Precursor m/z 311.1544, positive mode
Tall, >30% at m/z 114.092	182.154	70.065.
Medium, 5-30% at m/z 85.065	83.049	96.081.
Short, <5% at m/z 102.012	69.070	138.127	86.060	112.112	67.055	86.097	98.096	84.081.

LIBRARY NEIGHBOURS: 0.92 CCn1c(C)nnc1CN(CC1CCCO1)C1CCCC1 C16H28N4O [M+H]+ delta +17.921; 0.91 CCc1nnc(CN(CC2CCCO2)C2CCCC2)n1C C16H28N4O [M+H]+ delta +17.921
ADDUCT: [M+H]+
NEUTRAL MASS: 310.1463
FORMULA: C14H22N4O2S
FRAGMENTS: 182.154 C11H20NO+; 114.092 C6H12NO+; 102.012 C2H4N3S+; 96.081 C6H10N+; 85.065 C5H9O+; 83.049 C5H7O+; 70.065 C4H8N+; 69.070 C5H9+
SMILES: O=C(CN(CC1CCCO1)C1CCCC1)Nc1nncs1
INSTRUMENT: Bruker timsTOF Pro 2
COLLISION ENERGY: 40 eV
CCS: 173.7
